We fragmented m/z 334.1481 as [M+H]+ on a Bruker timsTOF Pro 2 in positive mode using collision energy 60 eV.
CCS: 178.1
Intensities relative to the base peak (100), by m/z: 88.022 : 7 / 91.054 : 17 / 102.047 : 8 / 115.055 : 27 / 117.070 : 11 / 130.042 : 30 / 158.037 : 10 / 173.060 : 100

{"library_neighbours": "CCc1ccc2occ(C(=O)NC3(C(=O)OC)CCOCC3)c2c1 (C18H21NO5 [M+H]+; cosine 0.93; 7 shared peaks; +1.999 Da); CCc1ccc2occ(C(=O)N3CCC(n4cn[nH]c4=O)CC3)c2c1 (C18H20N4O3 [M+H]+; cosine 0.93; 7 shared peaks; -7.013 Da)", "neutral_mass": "333.1399", "candidate_formulas": "C13H18F3N5O2 (-1.3 ppm), C14H22F2N3O2P (-2.8 ppm), C18H23NO3S (+2.9 ppm), C16H20FN5S (-4.6 ppm), C10H20ClN9O2 (-6.1 ppm); 44 CHNOPSFCl formulas within 10 ppm", "formula": "C18H23NO3S", "fragments": "173.060 C11H9O2+; 158.037 C10H6O2+; 130.042 C9H6O+; 117.070 C9H9+; 115.055 C9H7+; 102.047 C8H6+; 91.054 C7H7+; 88.022 C3H6NS+", "rdbe": "8", "groups": "amide; benzene ring; furan", "name": "4-(5-ethyl-1-benzofuran-3-carbonyl)-7,7-dimethyl-1lambda4,4-thiazepan-1-one", "smiles": "CCc1ccc2occ(C(=O)N3CCS(=O)C(C)(C)CC3)c2c1"}
